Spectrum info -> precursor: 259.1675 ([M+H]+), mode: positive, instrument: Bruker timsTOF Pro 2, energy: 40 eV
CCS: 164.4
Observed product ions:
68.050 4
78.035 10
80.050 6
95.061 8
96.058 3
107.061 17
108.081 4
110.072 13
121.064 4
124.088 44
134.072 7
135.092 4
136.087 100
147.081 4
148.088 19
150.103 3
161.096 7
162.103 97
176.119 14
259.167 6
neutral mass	258.1593
precursor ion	C13H19N6+
fragments	176.119 C10H14N3+; 162.103 C9H12N3+; 148.088 C8H10N3+; 136.087 C7H10N3+; 124.088 C6H10N3+; 110.072 C5H8N3+; 107.061 C6H7N2+; 78.035 C5H4N+
formula	C13H18N6
rdbe	8
groups	pyrimidine
name	4,5-dimethyl-N-{3-methyl-5H,6H,7H,8H-[1,2,4]triazolo[4,3-a]pyridin-6-yl}pyrimidin-2-amine
smiles	Cc1cnc(NC2CCc3nnc(C)n3C2)nc1C
